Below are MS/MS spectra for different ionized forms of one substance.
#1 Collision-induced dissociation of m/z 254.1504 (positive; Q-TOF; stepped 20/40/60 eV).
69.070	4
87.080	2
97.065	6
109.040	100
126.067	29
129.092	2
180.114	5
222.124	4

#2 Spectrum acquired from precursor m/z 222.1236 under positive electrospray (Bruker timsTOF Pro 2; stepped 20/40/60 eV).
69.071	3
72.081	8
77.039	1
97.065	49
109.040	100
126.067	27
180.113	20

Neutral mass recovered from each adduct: 253.1431 from 254.1504 as [M+H]+; 253.1425 from 222.1236 as [M+H-CH3OH]+.
Question: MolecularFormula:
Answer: C12H19N3O3
Question: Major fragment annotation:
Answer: from the [M+H]+ precursor, 180.114 C9H14N3O+; 126.067 C5H8N3O+; 109.040 C5H5N2O+; 97.065 C6H9O+; 69.070 C5H9+
Question: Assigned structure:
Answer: CCC(C)(CC(=O)OC)NC(=O)c1cc(C)n[nH]1
